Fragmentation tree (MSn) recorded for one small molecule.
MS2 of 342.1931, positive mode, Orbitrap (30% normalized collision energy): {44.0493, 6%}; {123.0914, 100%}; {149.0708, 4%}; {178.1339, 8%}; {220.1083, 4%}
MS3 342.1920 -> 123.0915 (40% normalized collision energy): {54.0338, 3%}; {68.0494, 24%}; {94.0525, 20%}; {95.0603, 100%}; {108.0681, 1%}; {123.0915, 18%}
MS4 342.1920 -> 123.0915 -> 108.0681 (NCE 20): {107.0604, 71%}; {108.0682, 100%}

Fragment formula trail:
C18H24N5O2+ -(C11H13N3O2)-> C7H11N2+ -(CH3)-> C6H8N2+
1. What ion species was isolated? [M+H]+
2. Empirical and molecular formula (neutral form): C18H23N5O2
3. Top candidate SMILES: CCn1cnc2c1CCN(C(C)C(=O)Nc1ccc(C(N)=O)cc1)C2
